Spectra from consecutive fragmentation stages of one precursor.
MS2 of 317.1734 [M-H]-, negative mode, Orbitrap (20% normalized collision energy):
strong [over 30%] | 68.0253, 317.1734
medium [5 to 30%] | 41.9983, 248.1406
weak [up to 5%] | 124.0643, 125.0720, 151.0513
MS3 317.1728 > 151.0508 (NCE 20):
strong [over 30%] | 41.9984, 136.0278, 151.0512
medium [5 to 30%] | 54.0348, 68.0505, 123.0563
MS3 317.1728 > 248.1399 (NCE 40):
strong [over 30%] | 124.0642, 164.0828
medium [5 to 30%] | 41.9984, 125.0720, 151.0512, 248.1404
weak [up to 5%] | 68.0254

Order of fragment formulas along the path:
C15H21N6O2- -(C8H14N4)-> C7H7N2O2-
C15H21N6O2- -(C2H3N3)-> C13H18N3O2-
{"formula": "C15H22N6O2", "smiles": "CC(C)c1cc(NC(=O)N2CCC(Cn3ccnn3)CC2)no1"}
